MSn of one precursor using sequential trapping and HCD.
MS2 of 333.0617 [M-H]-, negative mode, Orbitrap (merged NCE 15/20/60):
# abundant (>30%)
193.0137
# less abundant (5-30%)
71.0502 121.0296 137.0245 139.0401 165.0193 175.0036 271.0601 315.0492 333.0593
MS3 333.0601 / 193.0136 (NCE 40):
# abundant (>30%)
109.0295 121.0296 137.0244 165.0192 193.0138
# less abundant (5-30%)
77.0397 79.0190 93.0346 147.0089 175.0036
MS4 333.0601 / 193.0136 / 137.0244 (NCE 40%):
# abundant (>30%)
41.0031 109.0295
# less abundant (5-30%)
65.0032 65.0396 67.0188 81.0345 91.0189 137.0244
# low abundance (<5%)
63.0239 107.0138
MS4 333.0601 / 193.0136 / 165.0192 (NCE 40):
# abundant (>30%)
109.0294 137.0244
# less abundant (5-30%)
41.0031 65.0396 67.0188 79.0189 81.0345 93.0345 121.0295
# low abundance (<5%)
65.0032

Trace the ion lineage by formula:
C16H13O8-, minus C7H8O3 gives C9H5O5-, minus C2O2 gives C7H5O3-
C16H13O8-, minus C7H8O3 gives C9H5O5-, minus CO gives C8H5O4-
Which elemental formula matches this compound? C16H14O8
Class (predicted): Flavonoids / Flavans
NPClassifier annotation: Shikimates and Phenylpropanoids / Flavonoids / Dihydroflavonols
Structure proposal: Cc1c(O)cc2c(c1O)C(=O)C(O)C(c1cc(O)c(O)c(O)c1)O2
What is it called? Cedrin
